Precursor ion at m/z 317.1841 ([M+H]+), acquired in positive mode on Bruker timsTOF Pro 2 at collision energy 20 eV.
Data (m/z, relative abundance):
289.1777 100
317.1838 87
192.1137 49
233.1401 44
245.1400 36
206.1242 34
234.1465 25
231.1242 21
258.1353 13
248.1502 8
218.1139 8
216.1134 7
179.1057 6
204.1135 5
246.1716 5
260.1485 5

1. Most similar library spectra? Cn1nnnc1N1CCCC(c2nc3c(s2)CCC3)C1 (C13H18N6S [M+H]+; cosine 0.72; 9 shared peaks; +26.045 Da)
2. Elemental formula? C14H20N8O
3. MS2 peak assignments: 233.1401 C12H17N4O+; 231.1242 C12H15N4O+; 192.1137 C10H14N3O+
4. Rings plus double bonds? 9
5. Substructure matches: pyrrolidine; pyrimidine
6. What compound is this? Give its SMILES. Cn1nnnc1N1CCC(c2cc(O)nc(N3CCCC3)n2)C1
